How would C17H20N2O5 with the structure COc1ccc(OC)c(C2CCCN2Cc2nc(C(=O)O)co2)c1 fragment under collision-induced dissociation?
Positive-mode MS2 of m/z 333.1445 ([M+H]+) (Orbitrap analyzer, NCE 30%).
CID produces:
114.019: 23 <C4H4NO3+>
121.065: 22 <C8H9O+>
149.060: 23 <C9H9O2+>
151.075: 432 <C9H11O2+>
191.107: 301 <C12H15O2+>
195.077: 33 <C9H11N2O3+>
203.107: 48 <C13H15O2+>
220.134: 1000 <C13H18NO2+>
